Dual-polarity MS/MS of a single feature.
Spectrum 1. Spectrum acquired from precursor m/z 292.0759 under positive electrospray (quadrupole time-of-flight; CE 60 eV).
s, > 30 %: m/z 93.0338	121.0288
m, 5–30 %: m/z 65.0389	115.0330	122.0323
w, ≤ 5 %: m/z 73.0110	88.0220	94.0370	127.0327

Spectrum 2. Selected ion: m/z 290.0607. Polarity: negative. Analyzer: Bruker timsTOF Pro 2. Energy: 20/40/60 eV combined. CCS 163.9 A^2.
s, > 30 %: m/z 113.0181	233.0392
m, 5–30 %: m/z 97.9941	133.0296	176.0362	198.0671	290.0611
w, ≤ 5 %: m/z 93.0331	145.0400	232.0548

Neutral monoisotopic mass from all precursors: 291.0686 from 292.0759 as [M+H]+; 291.0680 from 290.0607 as [M-H]-.
Elemental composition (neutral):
C13H13N3O3S
What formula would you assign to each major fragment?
from the [M-H]- precursor, 233.0392 C11H9N2O2S-; 176.0362 C9H6NO3-; 133.0296 C8H5O2-; 113.0181 C4H5N2S-; 97.9941 C3H2N2S-
Molecular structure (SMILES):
Cc1csc(NC(=O)c2ccccc2OCC(N)=O)n1
